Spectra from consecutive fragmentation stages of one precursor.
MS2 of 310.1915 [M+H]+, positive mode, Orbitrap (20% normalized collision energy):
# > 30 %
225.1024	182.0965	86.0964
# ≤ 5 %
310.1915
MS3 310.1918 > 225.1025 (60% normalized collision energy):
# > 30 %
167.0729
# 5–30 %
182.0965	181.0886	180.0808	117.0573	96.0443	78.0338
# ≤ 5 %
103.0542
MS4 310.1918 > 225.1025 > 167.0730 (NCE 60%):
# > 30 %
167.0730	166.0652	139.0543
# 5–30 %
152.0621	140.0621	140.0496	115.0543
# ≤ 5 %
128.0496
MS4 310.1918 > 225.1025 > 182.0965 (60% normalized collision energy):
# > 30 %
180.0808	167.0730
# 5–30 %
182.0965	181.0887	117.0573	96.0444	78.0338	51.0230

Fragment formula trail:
C19H24N3O+ -(C5H11N)-> C14H13N2O+ -(CHNO)-> C13H12N+
From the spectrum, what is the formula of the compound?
C19H23N3O
Write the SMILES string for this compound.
C(=O)(NC(Cc1ccccn1)c1ccccc1)N1CCCCC1
